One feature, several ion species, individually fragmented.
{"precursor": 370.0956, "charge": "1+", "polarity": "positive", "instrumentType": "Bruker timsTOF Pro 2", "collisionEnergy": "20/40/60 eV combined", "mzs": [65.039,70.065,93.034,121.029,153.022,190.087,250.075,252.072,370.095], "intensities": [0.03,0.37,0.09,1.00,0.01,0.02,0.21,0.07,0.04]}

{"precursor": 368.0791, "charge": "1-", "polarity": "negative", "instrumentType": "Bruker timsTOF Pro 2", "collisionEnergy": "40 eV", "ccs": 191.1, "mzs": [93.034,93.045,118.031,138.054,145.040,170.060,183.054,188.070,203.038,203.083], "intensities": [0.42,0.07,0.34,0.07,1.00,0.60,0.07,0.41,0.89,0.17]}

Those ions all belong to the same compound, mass 369.0883 from 370.0956 as [M+H]+, 369.0864 from 368.0791 as [M-H]-.
formula	C19H16ClN3O3
fragments	from the [M-H]- precursor, 188.070 C11H10NO2-, 170.060 C11H8NO-, 145.040 C8H5N2O-, 138.054 C7H8NO2-, 93.034 C6H5O-
smiles	O=C(c1ccccc1O)N1CCCC1c1nc(-c2cccc(Cl)c2)no1
